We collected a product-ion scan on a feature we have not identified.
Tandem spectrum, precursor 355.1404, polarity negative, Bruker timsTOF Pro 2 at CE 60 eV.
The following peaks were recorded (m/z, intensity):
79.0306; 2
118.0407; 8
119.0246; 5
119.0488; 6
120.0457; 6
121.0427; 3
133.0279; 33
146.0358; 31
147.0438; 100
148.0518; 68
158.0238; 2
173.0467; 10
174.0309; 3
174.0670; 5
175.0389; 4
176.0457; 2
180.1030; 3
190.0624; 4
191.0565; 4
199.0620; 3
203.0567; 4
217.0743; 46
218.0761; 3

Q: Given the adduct [M-H]-, what is the neutral mass? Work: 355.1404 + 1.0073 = 356.1477 Da.
70 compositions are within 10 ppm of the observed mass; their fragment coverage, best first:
C12H21N8O3P +0.7 ppm, 100%
C18H20N4O4 -2.2 ppm, 100%
C14H16N10O2 +5.4 ppm, 100%
Fragment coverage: C18H20N4O4 equals C14H16N10O2. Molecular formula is C18H20N4O4 (-2.2 ppm, RDBE 11).
Proposed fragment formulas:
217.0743 C10H9N4O2-, loss of C8H10O2
148.0518 C7H6N3O-, loss of C11H13NO3
147.0438 C9H7O2-, loss of C9H12N4O2
146.0358 C7H4N3O-, loss of C11H15NO3
133.0279 C8H5O2-, loss of C10H14N4O2
Fragments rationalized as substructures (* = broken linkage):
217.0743 *CCN(*)C(=O)c1cnc2c(cnn2C)c1O
148.0518 *c1cnc2c(cnn2C)c1O
146.0358 *c1cnc2c(cnn2C)c1O
Record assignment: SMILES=COCc1ccc(C2CCCN2C(=O)c2cnc3c(cnn3C)c2O)o1; formula=C18H20N4O4
